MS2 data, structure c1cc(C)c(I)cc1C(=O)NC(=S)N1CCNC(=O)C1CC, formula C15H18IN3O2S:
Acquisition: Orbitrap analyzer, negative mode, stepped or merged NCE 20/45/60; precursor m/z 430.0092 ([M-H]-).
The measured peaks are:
M/Z	Abund
41.9980	11
57.9751	50
98.0605	5
126.9043	100
127.0869	11
276.9180	12
284.9519	2
386.0201	3
430.0091	51
